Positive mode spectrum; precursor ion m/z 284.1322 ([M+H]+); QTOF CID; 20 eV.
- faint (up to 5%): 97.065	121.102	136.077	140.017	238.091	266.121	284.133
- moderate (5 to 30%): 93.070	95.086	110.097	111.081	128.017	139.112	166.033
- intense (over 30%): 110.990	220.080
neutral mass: 283.1242
precursor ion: C14H22NO3S+
fragments: 220.080 C12H14NOS+, 166.033 C8H8NOS+, 139.112 C9H15O+, 128.017 C5H6NOS+, 111.081 C7H11O+, 110.990 C5H3OS+, 110.097 C7H12N+, 93.070 C7H9+
formula: C14H21NO3S
rdbe: 5
groups: amide, alcohol, thiophene
smiles: CCOC1CC(O)(CNC(=O)c2cccs2)C1(C)C
